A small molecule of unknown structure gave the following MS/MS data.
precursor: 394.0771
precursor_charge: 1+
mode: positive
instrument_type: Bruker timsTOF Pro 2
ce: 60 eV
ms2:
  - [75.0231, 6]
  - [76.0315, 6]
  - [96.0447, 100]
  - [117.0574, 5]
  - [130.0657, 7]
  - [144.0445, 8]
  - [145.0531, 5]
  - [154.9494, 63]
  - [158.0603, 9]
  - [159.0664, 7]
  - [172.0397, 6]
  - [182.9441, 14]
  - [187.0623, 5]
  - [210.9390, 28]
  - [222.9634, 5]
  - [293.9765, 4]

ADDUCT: [M+H]+
FORMULA: C17H20BrN3O3
SMILES: Cc1cc(COc2ccc(C(=O)N3CCC(N)CC3)cc2Br)no1
